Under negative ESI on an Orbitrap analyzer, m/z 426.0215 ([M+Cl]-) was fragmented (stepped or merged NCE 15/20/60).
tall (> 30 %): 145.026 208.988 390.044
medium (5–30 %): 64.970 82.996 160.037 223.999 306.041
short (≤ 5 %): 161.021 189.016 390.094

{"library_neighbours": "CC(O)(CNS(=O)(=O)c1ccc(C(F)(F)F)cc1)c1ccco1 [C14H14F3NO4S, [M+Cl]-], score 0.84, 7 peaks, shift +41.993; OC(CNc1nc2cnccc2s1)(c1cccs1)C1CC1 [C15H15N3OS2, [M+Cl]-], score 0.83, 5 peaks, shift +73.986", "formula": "C16H16F3NO3S2", "fragments": "390.044 C16H15F3NO3S2-, 64.970 HO2S-", "neutral_losses": "ClH (hydrogen chloride) to 390.044", "smiles": "O=S(=O)(NCC(O)(c1cccs1)C1CC1)c1cccc(C(F)(F)F)c1"}
